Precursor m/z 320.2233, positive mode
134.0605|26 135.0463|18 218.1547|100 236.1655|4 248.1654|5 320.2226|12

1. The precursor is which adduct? [M+H]+
2. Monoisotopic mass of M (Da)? 319.2147
3. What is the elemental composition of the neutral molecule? C19H29NO3
4. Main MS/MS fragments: 248.1654 C15H22NO2+; 236.1655 C14H22NO2+; 218.1547 C14H20NO+; 135.0463 C8H7O2+; 134.0605 C8H8NO+
5. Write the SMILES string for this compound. CC(NC(=O)c1ccccc1COC1CCOCC1)C(C)(C)C
6. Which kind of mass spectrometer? Bruker timsTOF Pro 2
7. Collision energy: 20 eV
